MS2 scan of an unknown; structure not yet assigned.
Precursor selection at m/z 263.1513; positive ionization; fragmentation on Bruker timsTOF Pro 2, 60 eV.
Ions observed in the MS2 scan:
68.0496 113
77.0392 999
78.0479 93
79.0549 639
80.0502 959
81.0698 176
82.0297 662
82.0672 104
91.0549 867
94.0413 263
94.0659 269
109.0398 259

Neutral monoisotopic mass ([M+H]+): 263.1513 - 1.0073 = 262.1440 Da
Mass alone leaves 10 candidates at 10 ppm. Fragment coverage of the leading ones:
C10H19FN4O3 -0.4 ppm, 59%
C13H18N4O2 +4.0 ppm, 98%
C8H16F2N8 -9.8 ppm, 86%
The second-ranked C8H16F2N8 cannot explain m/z 82.0297, whereas C13H18N4O2 assigns it as C4H4NO+.
Of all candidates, C13H18N4O2 explains the product ions best (+4.0 ppm, RDBE 7).
What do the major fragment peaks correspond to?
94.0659 C6H8N+, loss of C7H11N3O2
94.0413 C4H4N3+, loss of C9H15NO2
91.0549 C7H7+, loss of C6H12N4O2
82.0297 C4H4NO+, loss of C9H15N3O
80.0502 C5H6N+, loss of C8H13N3O2
79.0549 C6H7+, loss of C7H12N4O2
77.0392 C6H5+, loss of C7H14N4O2
Fragment-to-structure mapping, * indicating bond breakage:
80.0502 *C(N)C1(*)CCC1
What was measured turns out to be O(C)c1cc(C(=O)N2CC(N)C3(CCC3)C2)ncn1, i.e. C13H18N4O2.
